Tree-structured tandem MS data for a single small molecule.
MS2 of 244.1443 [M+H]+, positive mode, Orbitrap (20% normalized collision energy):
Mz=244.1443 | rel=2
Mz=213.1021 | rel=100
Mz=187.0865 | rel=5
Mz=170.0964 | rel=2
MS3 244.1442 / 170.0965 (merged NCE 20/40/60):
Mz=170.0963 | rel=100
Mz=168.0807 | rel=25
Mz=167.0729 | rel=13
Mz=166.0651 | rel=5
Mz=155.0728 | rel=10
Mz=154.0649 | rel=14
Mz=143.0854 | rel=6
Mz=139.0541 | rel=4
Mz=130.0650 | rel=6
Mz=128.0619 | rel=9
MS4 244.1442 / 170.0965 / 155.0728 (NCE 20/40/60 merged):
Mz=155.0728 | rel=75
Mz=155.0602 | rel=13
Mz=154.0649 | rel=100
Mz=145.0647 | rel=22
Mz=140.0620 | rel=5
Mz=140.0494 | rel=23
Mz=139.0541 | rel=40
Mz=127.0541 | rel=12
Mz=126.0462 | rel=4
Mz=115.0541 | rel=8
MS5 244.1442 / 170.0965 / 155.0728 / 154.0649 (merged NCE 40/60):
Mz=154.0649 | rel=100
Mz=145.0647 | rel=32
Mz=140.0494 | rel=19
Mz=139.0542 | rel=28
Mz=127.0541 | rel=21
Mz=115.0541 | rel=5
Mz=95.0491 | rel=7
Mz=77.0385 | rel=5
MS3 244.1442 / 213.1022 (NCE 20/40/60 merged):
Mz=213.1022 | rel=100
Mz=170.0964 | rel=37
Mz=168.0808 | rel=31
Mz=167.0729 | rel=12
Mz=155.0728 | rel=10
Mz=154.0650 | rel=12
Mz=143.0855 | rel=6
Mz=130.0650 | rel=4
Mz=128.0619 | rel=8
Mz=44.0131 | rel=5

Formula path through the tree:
C14H18N3O+, minus C2H6N2O gives C12H12N+, minus CH3 gives C11H9N+, minus H gives C11H8N+
C14H18N3O+, minus CH5N gives C13H13N2O+
Proposed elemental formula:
C14H17N3O
What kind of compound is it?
Carbazoles
Which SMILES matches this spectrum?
CNC1CCc2[nH]c3ccc(C(N)=O)cc3c2C1
Chemical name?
Frovatriptan
